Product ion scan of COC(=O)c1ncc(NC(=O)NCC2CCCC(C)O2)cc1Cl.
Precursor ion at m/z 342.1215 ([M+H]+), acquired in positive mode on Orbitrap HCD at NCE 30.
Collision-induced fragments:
95.0854 12 C7H11+
145.0162 10 C5H6ClN2O+
155.0005 36 C6H4ClN2O+
173.0112 100 C6H6ClN2O2+
198.0063 13 C7H5ClN3O2+
198.9903 31 C7H4ClN2O3+
310.0950 6 C14H17ClN3O3+
328.1055 11 C14H19ClN3O4+
